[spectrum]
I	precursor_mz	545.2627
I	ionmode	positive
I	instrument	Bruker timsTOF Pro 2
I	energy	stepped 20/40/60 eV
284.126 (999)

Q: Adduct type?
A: [2M+Na]+
Q: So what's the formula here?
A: C15H19NO3
